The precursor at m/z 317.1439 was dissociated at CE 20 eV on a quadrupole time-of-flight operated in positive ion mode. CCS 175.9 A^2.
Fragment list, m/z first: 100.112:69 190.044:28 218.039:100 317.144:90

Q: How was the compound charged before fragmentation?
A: [M+H]+
Q: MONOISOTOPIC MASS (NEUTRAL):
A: 316.1358
Q: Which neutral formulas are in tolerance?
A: C13H21FN4O2S (-1.0 ppm), C14H25N2O2PS (-2.6 ppm), C16H20N4OS (+2.7 ppm), C21H17FN2 (-3.0 ppm); 42 CHNOPSFCl formulas within 10 ppm
Q: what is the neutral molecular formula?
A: C16H20N4OS
Q: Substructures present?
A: amide; thioether; benzene ring; piperidine
Q: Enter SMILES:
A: CC1CCCN(C(=O)CSc2nnc(-c3ccccc3)[nH]2)C1
Q: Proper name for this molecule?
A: 1-(3-methylpiperidin-1-yl)-2-[(5-phenyl-4H-1,2,4-triazol-3-yl)sulfanyl]ethan-1-one
